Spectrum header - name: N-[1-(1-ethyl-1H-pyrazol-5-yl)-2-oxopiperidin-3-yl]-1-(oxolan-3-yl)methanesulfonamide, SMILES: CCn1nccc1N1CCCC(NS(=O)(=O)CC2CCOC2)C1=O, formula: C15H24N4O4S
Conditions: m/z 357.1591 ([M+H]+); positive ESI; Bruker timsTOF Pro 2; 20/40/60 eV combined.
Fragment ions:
**large (>30%)** 357.160
**medium (5-30%)** 221.140,209.140,164.119,151.099,149.028,136.088,124.088,122.072,96.057,83.049
**small (<5%)** 207.125,180.101,113.072,112.088,110.072
Collision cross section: 182.1
